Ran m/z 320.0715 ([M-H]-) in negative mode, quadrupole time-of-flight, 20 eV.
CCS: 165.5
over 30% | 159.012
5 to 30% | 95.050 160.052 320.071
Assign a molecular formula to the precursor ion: C14H14N3O4S-. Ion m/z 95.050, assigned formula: C6H7O-. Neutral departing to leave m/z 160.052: C6H8O3S. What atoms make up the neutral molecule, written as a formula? C14H15N3O4S. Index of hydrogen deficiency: 9. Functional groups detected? lactam; sulfonamide; pyridine; furan. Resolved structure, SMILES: Cc1cc(S(=O)(=O)N2CCC(=O)Nc3cccnc32)c(C)o1.
